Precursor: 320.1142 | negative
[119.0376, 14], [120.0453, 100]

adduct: [M+HCOO]-
formula: C15H17NO4
precursor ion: C16H18NO6-
class: Benzenoids > Benzene and substituted derivatives > Benzoyl derivatives
smiles: CC(O)C=CC1OC(=O)CC1Nc1ccc(C=O)cc1
name: Obscurolide A2
instrument: Orbitrap ID-X
collision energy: NCE 60%
